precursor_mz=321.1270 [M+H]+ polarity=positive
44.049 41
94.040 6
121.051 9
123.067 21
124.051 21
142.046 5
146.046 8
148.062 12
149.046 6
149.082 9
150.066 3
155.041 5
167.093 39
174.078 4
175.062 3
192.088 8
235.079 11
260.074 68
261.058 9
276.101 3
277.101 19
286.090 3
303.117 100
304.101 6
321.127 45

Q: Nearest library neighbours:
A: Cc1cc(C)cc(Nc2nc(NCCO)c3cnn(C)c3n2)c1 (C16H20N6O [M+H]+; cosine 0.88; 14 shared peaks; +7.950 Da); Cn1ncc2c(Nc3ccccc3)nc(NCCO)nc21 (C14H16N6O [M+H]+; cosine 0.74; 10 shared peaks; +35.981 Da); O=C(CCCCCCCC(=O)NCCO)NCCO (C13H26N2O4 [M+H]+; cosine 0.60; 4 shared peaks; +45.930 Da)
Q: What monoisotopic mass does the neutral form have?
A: 320.1197
Q: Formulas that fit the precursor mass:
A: C14H14F2N6O (0.0 ppm), C13H21FN2O4S (-2.8 ppm), C11H21ClN6OS (+3.5 ppm), C13H18F2N2O5 (+4.2 ppm); 30 CHNOPSFCl formulas within 5 ppm
Q: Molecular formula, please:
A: C14H14F2N6O
Q: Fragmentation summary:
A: 303.117 C14H13F2N6+, 260.074 C12H8F2N5+, 44.049 C2H6N+
Q: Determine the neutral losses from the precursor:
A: H2O (water) to 303.117
Q: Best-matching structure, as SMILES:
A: Cn1ncc2c(NCCO)nc(Nc3ccc(F)c(F)c3)nc21
Q: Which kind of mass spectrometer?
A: Orbitrap ID-X
Q: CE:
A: 45% (normalized)
